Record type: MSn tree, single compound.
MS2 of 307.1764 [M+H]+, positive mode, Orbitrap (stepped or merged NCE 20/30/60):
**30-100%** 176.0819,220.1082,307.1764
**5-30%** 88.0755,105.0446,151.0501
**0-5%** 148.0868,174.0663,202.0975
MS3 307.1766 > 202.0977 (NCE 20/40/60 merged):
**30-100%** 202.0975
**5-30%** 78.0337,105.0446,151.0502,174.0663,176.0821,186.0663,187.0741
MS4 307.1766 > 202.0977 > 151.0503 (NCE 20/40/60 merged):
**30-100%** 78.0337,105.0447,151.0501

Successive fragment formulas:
C15H23N4O3+ -(C4H11NO2)-> C11H12N3O+
formula	C15H22N4O3
smiles	Cc1nc(N2CCOCC2)ccc1NC(=O)N1CC(CO)C1
